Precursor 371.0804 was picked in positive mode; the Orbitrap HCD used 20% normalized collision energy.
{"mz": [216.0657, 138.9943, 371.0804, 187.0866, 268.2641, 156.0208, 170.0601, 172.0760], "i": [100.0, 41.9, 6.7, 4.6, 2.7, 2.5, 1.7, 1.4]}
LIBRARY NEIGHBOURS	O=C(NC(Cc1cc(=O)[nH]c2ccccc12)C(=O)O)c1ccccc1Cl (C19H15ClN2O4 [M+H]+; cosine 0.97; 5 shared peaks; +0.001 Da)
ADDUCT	[M+H]+
NEUTRAL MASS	370.0720
CANDIDATE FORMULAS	C20H10F4N2O (+0.5 ppm), C19H15ClN2O4 (+2.9 ppm), C17H12ClFN6O (-3.8 ppm), C10H16F5N2O5P (+3.8 ppm); 80 CHNOPSFCl formulas within 5 ppm
FORMULA	C19H15ClN2O4
FRAGMENTS	216.0657 C12H10NO3+, 187.0866 C11H11N2O+, 138.9943 C7H4ClO+
GROUPS	carboxylic acid, amide, benzene ring, pyridine, aryl chloride
SMILES	O=C(NC(Cc1cc(=O)[nH]c2ccccc12)C(=O)O)c1ccc(Cl)cc1
NAME	rebamipide
